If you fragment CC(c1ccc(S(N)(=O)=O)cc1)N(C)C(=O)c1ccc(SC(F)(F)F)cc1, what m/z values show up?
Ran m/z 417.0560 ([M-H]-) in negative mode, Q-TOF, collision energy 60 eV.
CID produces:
118.066:100[C8H8N-] 100.968:70[CF3S-] 182.028:29[C8H8NO2S-] 177.000:28 108.004:4[C6H4S-] 119.050:4[C8H7O-] 79.982:3[H2NO2S-]
CCS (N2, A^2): 204.4
